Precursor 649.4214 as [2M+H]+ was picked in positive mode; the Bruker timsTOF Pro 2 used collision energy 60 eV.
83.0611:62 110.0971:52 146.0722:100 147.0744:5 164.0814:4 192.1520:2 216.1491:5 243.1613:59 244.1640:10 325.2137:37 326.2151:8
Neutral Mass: 324.2062
Formula: C18H24N6
Fragments: 325.2137 C18H25N6+; 243.1613 C14H19N4+; 216.1491 C13H18N3+; 146.0722 C8H8N3+; 110.0971 C7H12N+; 83.0611 C4H7N2+
Name: 4-[methyl({[(2R,3S)-1-methyl-2-(1-methyl-1H-imidazol-5-yl)piperidin-3-yl]methyl})amino]pyridine-2-carbonitrile
Smiles: N1(C)CCCC(CN(C)c2ccnc(C#N)c2)C1c1cncn1C
